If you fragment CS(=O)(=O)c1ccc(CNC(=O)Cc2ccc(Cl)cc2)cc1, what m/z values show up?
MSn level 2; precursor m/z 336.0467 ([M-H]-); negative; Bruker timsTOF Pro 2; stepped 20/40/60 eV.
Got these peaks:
Major, over 30% at m/z 125.016 [C7H6Cl-],210.023 [C9H8NO3S-],336.047 [C16H15ClNO3S-].
Moderate, 5 to 30% at m/z 155.017 [C7H7O2S-].
CCS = 182.7
